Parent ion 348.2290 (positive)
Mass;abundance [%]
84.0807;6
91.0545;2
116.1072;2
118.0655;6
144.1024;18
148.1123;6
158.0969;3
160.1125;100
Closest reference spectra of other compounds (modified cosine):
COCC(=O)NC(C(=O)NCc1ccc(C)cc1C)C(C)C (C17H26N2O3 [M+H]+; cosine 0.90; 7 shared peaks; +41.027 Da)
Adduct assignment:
[M+H]+
Neutral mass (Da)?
347.2209
Formula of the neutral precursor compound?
C19H29N3O3
What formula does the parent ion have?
C19H30N3O3+
SMILES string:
O(C)CC(=O)NC(C(=O)NCc1ccccc1N1CCCC1)C(C)C
Instrument:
Bruker timsTOF Pro 2
Collision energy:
40 eV
Collision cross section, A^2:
183.7
